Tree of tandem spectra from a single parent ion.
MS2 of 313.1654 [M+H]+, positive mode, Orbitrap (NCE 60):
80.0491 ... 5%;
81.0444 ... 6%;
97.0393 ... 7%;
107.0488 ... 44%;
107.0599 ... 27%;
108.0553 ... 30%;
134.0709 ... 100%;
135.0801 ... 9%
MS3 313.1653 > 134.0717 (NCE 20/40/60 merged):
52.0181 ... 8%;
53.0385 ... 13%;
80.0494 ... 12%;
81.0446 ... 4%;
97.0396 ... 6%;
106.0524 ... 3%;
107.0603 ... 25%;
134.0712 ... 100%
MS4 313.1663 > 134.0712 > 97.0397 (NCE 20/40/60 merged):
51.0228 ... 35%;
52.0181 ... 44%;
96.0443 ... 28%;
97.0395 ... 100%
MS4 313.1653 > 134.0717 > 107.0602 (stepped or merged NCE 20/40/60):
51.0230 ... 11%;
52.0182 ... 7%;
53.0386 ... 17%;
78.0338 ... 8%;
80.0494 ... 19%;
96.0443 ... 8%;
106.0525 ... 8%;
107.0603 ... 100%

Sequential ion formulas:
C17H21N4O2+ -(C10H13NO2)-> C7H8N3+ -(CHN)-> C6H7N2+
Formula	C17H20N4O2
Smiles	CCOc1ccc(CC(=O)NC2CN(c3cnccn3)C2)cc1
